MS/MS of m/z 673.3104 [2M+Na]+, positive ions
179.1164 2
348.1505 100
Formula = C16H21F2N3O2
Groups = amide; urea; benzene ring; pyrrolidine; aryl fluoride
Name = 3-[(1-acetylpyrrolidin-3-yl)methyl]-1-[(2,5-difluorophenyl)methyl]-3-methylurea
Smiles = CC(=O)N1CCC(CN(C)C(=O)NCc2cc(F)ccc2F)C1
Instrument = Bruker timsTOF Pro 2
Collision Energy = 20/40/60 eV combined
Ccs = 239.3
